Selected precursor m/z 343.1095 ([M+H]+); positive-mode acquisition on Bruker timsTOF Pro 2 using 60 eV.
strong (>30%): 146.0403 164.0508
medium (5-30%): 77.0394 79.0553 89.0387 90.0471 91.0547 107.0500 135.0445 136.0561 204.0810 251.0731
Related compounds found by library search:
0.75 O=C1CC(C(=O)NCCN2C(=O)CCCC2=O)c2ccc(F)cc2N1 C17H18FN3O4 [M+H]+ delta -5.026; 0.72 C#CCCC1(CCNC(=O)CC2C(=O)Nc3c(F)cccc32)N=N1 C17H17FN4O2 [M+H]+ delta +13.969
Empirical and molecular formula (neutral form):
C18H15FN2O4
Q: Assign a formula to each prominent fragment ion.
164.0508 C9H7FNO+, 146.0403 C9H5FN+, 135.0445 C8H7O2+
Enter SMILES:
Fc1ccc2c(c1)NC(=O)CC2C(=O)NCc1cccc(C(=O)O)c1
Assigned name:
3-{[(7-fluoro-2-oxo-1,2,3,4-tetrahydroquinolin-4-yl)formamido]methyl}benzoic acid
